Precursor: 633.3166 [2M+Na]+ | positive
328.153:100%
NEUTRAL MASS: 305.1627
FORMULA: C17H23NO4
PRECURSOR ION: C34H46N2NaO8+
INSTRUMENT: Bruker timsTOF Pro 2
COLLISION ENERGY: stepped 20/40/60 eV
CCS: 243.5
